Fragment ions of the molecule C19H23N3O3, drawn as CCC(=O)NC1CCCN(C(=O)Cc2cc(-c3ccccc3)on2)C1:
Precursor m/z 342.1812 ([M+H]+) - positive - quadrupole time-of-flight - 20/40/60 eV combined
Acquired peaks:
m/z  RelativeIntensity  assignment
77.039  12  C6H5+
82.065  2  C5H8N+
84.081  100  C5H10N+
91.055  4
101.108  5  C5H13N2+
103.055  16
105.034  26  C7H5O+
130.066  15  C9H8N+
131.050  3
140.108  7  C8H14NO+
157.134  48  C8H17N2O+
158.061  9  C10H8NO+
186.056  53  C11H8NO2+
215.082  4  C12H11N2O2+
269.128  24  C16H17N2O2+
286.156  92  C16H20N3O2+
342.182  61  C19H24N3O3+
